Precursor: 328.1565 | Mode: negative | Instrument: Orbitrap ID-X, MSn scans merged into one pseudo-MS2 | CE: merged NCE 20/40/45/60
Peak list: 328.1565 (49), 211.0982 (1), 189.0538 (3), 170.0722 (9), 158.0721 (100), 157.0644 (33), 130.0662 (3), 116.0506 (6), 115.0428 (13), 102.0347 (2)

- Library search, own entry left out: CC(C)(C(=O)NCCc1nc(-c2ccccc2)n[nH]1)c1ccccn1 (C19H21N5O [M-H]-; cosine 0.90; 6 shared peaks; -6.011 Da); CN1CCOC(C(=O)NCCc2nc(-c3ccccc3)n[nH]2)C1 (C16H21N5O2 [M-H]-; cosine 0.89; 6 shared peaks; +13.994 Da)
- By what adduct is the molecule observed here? [M-H]-
- Formula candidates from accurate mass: C16H24FNO5 (-0.2 ppm), C20H19N5 (-0.8 ppm), C12H29ClN3O3P (+0.8 ppm), C12H23N7O2S (+1.2 ppm); 18 CHNOPSFCl formulas within 5 ppm
- Provide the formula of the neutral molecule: C20H19N5
- Precursor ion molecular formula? C20H18N5-
- Fragmentation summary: 170.0722 C10H8N3-; 158.0721 C9H8N3-; 157.0644 C9H7N3-; 116.0506 C8H6N-; 115.0428 C8H5N-
- What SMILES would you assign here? N#Cc1ccc(CN2CCCC2c2nc(-c3ccccc3)n[nH]2)cc1
